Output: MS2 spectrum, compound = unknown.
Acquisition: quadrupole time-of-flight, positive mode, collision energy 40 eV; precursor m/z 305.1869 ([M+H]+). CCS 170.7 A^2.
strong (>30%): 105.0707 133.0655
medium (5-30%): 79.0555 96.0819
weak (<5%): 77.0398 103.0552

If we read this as [M+H]+, the neutral should be 305.1869 - 1.0073 = 304.1796 Da.
formula_candidates=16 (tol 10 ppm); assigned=C17H24N2O3; error=+3.1 ppm; rdbe=7
The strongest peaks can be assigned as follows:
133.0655 C9H9O+, loss of C8H16N2O2
105.0707 C8H9+, loss of C9H16N2O3
103.0552 C8H7+, loss of C9H18N2O3
96.0819 C6H10N+, loss of C11H15NO3
79.0555 C6H7+, loss of C11H18N2O3
Fragment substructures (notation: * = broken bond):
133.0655 *C(=O)c1cccc(C)c1C
105.0707 *c1cccc(C)c1C
103.0552 *c1cccc(C)c1C
Annotation: C1N(C(=O)c2cccc(C)c2C)CCCC1(O)CC(=O)NC, C17H24N2O3
